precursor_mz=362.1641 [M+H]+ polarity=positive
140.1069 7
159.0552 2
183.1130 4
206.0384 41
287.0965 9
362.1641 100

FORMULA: C17H23N5O2S
PRECURSOR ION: C17H24N5O2S+
FRAGMENTS: 287.0965 C14H15N4OS+; 206.0384 C9H8N3OS+; 183.1130 C9H15N2O2+; 140.1069 C8H14NO+
RDBE: 9
SMILES: CCc1csc(-n2cc(C(=O)N3CCC4OCCN(C)C4C3)cn2)n1
INSTRUMENT: Orbitrap ID-X
COLLISION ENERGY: NCE 20
